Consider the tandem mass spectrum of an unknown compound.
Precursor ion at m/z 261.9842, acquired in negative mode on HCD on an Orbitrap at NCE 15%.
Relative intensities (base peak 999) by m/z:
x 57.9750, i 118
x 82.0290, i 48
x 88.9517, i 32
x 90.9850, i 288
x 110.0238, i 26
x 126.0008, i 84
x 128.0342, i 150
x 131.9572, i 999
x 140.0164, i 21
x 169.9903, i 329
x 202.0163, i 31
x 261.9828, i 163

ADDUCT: [M-H]-
FORMULA: C8H9NO5S2
SMILES: O=C1CSC(=S)N1C(CCC(=O)O)C(=O)O
